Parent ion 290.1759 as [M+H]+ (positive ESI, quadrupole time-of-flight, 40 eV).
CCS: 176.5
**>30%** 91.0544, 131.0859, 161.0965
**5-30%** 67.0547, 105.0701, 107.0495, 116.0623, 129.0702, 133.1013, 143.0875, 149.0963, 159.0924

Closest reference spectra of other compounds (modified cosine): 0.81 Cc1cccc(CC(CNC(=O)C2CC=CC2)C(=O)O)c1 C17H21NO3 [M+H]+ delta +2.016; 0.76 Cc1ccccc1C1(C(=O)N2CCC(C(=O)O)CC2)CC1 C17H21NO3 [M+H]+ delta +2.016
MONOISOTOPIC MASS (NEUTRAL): 289.1678
Which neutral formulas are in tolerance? C17H23NO3 (+2.9 ppm), C15H25F2NS (+3.6 ppm), C12H23F4NO2 (+7.4 ppm), C10H20FN7O2 (+8.2 ppm), C14H27NO3S (-8.8 ppm); 12 CHNOPSFCl formulas within 10 ppm
Neutral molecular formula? C17H23NO3
Main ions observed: 161.0965 C11H13O+; 149.0963 C10H13O+; 133.1013 C10H13+; 131.0859 C10H11+; 91.0544 C7H7+
Substructure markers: 107.0495 = hydroxybenzyl, 91.0544 = benzyl/tropylium
Proposed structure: O=C(COc1ccc2c(c1)CCCC2)NC1CCOCC1
